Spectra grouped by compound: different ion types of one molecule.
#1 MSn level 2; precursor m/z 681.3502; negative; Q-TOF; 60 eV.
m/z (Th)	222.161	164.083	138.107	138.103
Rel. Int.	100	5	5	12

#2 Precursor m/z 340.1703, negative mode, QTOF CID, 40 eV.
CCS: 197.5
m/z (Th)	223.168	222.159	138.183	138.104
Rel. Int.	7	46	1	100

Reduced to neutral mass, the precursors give 341.1787 from 681.3502 as [2M-H]-; 341.1776 from 340.1703 as [M-H]-.
Formula: C16H27N3O3S. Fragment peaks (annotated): from the [M-H]- precursor, 138.104 C7H12N3-. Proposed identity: N-[3-tert-butyl-1-(1,1-dioxo-1lambda6-thiolan-3-yl)-1H-pyrazol-5-yl]-3-methylbutanamide. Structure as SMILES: c1c(C(C)(C)C)nn(C2CCS(=O)(=O)C2)c1NC(=O)CC(C)C.
